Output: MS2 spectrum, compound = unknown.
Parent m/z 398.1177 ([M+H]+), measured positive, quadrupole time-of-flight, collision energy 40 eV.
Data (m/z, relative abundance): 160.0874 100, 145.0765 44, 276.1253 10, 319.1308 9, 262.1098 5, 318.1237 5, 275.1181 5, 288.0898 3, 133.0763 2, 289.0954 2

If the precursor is [M+H]+, then M = 398.1177 - 1.0073 = 397.1104 Da.
Accurate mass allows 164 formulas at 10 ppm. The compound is C20H19N3O4S (+2.0 ppm, 13 rings plus double bonds).
Which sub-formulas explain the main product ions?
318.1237 C19H16N3O2+, loss of CH4O2S
160.0874 C9H10N3+, loss of C11H10O4S
145.0765 C9H9N2+, loss of C11H11NO4S
Fragment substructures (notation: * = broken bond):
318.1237 *Cc1c(C(=O)NCc2nc3ccccc3n2C)oc2ccccc12
160.0874 *NCc1nc2ccccc2n1C
145.0765 *Cc1nc2ccccc2n1C
The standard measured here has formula C20H19N3O4S and structure Cn1c(CNC(=O)c2oc3ccccc3c2CS(C)(=O)=O)nc2ccccc21.
